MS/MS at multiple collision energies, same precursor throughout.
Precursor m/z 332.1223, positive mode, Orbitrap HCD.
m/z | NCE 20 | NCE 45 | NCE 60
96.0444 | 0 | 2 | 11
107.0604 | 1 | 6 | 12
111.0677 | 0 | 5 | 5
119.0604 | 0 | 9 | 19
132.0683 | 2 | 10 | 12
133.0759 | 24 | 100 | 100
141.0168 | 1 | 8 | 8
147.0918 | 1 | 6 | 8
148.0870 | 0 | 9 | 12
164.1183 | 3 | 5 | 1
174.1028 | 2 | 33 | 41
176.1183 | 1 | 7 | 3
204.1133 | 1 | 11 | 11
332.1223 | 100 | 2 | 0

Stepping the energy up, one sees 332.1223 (C17H19FN3OS+) lose its lead to 133.0759 (C8H9N2+).
Adduct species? [M+H]+. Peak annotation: 204.1133 C11H14N3O+, 174.1028 C10H12N3+, 148.0870 C8H10N3+, 133.0759 C8H9N2+, 132.0683 C8H8N2+, 119.0604 C7H7N2+, 107.0604 C6H7N2+, 96.0444 C5H6NO+. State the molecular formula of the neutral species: C17H18FN3OS. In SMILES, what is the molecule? CN(C(=O)CSc1ccc(F)cc1)C1CN(c2ccccn2)C1.
